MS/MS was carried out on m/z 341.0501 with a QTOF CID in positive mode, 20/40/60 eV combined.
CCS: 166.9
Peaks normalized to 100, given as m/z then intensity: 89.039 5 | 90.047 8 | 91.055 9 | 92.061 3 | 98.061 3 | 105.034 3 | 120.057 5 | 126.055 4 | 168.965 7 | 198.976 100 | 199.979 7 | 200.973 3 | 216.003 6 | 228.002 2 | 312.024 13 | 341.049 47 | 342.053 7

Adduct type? [M+H]+. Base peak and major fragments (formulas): 312.024 C13H15BrNO3+, 198.976 C8H8BrO+, 91.055 C7H7+. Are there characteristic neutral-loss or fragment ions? 91.055 = benzyl/tropylium. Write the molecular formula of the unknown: C14H17BrN2O3. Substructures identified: amide, lactam, methoxy, benzene ring, aryl bromide. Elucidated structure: COc1cc(Br)cc(CNC(=O)C2CCC(=O)NC2)c1. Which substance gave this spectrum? N-[(3-bromo-5-methoxyphenyl)methyl]-6-oxopiperidine-3-carboxamide.
